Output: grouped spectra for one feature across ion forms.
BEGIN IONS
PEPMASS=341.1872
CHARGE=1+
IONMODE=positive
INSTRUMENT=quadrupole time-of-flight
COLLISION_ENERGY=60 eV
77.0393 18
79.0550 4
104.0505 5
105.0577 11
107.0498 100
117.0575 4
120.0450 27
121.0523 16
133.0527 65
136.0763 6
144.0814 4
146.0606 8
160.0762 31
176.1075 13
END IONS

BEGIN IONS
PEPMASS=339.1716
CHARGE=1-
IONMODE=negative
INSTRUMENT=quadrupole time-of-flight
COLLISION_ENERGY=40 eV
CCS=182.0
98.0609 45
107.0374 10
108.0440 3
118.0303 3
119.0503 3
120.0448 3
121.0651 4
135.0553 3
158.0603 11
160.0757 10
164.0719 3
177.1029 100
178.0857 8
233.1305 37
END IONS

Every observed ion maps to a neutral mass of 340.1799 from 341.1872 as [M+H]+; 340.1789 from 339.1716 as [M-H]-.
formula: C20H24N2O3
fragments: from the [M+H]+ precursor, 160.0762 C10H10NO+; 133.0527 C8H7NO+; 120.0450 C7H6NO+; 107.0498 C7H7O+; 77.0393 C6H5+
smiles: c1ccc(N2CCC(NC(=O)CCc3ccc(O)cc3)C2)c(OC)c1
